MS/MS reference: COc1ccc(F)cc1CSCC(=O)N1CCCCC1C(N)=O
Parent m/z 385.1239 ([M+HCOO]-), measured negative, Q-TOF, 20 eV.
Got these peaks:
strong (>30%): 169.097
medium (5-30%): 127.088 305.132
weak (<5%): 199.055 199.073 273.100 295.011
CCS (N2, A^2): 184.8
